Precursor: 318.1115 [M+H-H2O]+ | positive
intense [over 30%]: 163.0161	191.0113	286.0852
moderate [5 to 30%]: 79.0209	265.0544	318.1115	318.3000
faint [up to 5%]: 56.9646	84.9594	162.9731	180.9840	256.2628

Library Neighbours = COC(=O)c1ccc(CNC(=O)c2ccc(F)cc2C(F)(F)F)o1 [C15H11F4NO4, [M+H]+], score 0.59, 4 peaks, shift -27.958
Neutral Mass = 335.1145
Candidate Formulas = C15H17F4NO3 (+1.0 ppm), C10H19Cl2N9 (+2.2 ppm), C13H22FN3O2S2 (+3.1 ppm), C11H24F2NO4PS (+4.8 ppm); 35 CHNOPSFCl formulas within 5 ppm
Formula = C15H17F4NO3
Precursor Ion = C15H16F4NO2+
Fragments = 286.0852 C14H12F4NO+, 191.0113 C8H3F4O+, 163.0161 C7H3F4+
Rdbe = 6
Groups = amide, alcohol, methoxy, benzene ring, piperidine, trifluoromethyl, aryl fluoride
Smiles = c1(C(F)(F)F)ccc(F)c(C(=O)N2CCC(O)(COC)CC2)c1
Instrument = Orbitrap ID-X
Collision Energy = merged NCE 20/30/60
